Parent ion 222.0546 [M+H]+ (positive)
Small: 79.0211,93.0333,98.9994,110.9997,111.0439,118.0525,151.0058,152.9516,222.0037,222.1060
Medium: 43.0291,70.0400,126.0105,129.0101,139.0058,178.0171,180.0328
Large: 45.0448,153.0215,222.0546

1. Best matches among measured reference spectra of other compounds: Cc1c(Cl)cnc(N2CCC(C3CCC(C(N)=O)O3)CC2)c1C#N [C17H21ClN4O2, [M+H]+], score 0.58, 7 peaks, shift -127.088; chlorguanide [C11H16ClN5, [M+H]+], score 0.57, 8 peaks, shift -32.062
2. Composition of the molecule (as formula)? C9H8ClN5
3. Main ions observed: 126.0105 C6H5ClN+
4. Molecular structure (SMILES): Nc1ncnc(Nc2ccc(Cl)cc2)n1
5. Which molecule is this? Chlorazanil
6. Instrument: Orbitrap ID-X
7. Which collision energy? NCE 20/45/60 merged
